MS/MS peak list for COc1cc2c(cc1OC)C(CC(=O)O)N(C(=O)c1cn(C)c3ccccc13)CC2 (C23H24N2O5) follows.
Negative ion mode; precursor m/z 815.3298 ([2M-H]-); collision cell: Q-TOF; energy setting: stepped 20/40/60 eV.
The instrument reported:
large (above 30% of base peak): 407.1629 [C23H23N2O5-]
medium (5-30%): 173.0724 [C10H9N2O-] / 177.0921 [C11H13O2-]
CCS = 276.8
